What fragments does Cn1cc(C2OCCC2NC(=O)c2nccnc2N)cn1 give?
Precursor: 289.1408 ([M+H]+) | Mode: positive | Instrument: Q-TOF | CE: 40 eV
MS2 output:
mz = { 168.1134, 163.0619, 151.0874, 150.1031, 138.1034, 133.0765, 123.0920, 123.0553, 122.0352, 121.0763, 109.0762, 95.0606, 94.0403, 92.0497, 80.0496, 67.0296 };
intensity = { 14, 5, 6, 42, 14, 18, 10, 7, 14, 16, 14, 100, 83, 5, 5, 8 };
ion = ["C8H14N3O+", "C7H7N4O+", "C8H11N2O+", "C8H12N3+", "C7H12N3+", "C8H9N2+", "C7H11N2+", "C6H7N2O+", "C5H4N3O+", "C7H9N2+", "C6H9N2+", "C5H7N2+", "C4H4N3+", "C6H6N+", "C5H6N+", "C3H3N2+"]
